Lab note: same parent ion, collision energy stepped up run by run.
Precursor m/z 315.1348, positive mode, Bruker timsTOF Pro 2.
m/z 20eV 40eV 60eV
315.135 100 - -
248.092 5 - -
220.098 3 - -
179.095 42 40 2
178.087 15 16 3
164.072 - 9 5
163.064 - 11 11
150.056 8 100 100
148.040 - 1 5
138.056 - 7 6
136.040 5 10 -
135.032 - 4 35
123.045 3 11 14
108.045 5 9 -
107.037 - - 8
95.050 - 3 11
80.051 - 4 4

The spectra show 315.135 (C17H19N2O4+) as the strongest signal at low energy, with 150.056 (C8H8NO2+) taking its place at high energy.
What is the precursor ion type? [M+H]+
Fragment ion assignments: 179.095 C10H13NO2+, 178.087 C10H12NO2+, 163.064 C9H9NO2+, 150.056 C8H8NO2+, 136.040 C7H6NO2+, 135.032 C7H5NO2+, 123.045 C7H7O2+, 95.050 C6H7O+
Chemical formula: C17H18N2O4
Structural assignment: c1(C2CC2)cc(C(=O)N2CC(C)Oc3ccc(OC)cc32)on1
So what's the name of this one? 4-(3-cyclopropyl-1,2-oxazole-5-carbonyl)-6-methoxy-2-methyl-3,4-dihydro-2H-1,4-benzoxazine
